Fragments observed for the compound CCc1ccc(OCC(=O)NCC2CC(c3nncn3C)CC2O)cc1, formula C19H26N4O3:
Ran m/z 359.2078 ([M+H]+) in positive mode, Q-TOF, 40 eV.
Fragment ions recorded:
{"peak_mz": [110.0719,135.0814,147.0800,148.0879,162.1033,179.1301,191.1299,341.1983], "h": [131,111,80,214,1000,77,106,94], "label": ["C5H8N3+","C9H11O+","C10H11O+","C8H10N3+","C9H12N3+","C9H15N4+","C10H15N4+","C19H25N4O2+"]}
Collision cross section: 195.3
